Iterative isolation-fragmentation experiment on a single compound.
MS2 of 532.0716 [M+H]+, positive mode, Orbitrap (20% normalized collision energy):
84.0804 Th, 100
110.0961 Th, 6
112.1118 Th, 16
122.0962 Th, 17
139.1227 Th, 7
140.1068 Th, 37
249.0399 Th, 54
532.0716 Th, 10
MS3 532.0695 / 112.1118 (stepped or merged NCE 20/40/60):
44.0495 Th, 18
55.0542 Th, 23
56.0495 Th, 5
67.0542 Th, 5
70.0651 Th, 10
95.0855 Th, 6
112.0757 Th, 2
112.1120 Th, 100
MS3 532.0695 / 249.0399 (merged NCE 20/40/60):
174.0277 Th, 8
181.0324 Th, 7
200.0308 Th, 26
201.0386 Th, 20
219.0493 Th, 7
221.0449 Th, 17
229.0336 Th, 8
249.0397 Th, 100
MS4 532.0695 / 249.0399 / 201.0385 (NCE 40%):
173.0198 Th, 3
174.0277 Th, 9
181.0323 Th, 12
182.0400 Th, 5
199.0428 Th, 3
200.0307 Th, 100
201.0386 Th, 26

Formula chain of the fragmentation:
C21H22F3IN3O2+, minus C14H8F3IN2O2 gives C7H14N+
C21H22F3IN3O2+, minus C8H16IN2O gives C13H6F3NO+, minus CHFO gives C12H5F2N+
{"formula": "C21H21F3IN3O2", "class": "Benzene and substituted derivatives / Benzoic acids and derivatives", "smiles": "O=C(c1ccc(F)c(F)c1Nc1ccc(I)cc1F)N1CC(O)(C2CCCCN2)C1", "name": "Cobimetinib"}
